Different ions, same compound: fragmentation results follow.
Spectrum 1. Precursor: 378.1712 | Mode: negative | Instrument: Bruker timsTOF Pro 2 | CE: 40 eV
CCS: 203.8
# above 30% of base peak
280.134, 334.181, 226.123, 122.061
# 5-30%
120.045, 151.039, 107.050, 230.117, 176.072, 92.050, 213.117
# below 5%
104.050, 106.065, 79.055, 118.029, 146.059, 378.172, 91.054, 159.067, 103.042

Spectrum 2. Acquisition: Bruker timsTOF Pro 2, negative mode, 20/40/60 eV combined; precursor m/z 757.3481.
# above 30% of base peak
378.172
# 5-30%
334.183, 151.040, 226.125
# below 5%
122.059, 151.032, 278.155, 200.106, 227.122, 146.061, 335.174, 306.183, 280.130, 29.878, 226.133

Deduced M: 379.1785 from 378.1712 as [M-H]-; 379.1777 from 757.3481 as [2M-H]-.
What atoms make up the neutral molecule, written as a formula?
C23H25NO4
Fragmentation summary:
from the [M-H]- precursor, 334.181 C22H24NO2-; 280.134 C18H18NO2-; 226.123 C15H16NO-; 122.061 C7H8NO-; 120.045 C7H6NO-
Resolved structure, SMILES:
O=C(Nc1cccc(COCCc2ccccc2)c1)C1CC2(C1)CC2C(=O)O
